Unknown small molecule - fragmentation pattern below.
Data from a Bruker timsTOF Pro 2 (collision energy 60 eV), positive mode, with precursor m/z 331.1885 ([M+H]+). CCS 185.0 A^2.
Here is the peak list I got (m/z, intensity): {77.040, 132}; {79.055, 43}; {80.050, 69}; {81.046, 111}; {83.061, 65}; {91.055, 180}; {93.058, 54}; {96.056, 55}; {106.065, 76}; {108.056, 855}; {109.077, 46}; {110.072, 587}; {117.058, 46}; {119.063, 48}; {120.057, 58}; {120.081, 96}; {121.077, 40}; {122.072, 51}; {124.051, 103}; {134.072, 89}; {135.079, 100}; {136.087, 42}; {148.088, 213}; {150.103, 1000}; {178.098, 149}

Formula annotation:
C16H22N6O2
Structure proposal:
C1(n2cc(CC(O)C3CC3)nn2)CCCN(c2ccn(C)n2)C1=O
